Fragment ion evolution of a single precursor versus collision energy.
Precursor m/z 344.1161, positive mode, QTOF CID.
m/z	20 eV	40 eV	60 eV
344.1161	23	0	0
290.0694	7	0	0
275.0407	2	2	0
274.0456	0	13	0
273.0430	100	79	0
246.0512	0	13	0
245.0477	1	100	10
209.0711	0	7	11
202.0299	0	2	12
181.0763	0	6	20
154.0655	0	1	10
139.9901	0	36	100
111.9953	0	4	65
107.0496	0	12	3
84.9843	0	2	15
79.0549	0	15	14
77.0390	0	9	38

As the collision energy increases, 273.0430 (C14H10ClN2O2+) gives way to 139.9901 (C6H3ClNO+) as the dominant ion.
- Adduct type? [M+H]+
- Determine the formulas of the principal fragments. 273.0430 C14H10ClN2O2+; 245.0477 C13H10ClN2O+; 209.0711 C13H9N2O+; 181.0763 C12H9N2+; 154.0655 C11H8N+; 139.9901 C6H3ClNO+; 111.9953 C5H3ClN+; 77.0390 C6H5+
- Deduce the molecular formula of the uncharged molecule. C18H18ClN3O2
- Suggested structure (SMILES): Cc1ccc(C(=O)NCC2CC2)cc1NC(=O)c1ccncc1Cl
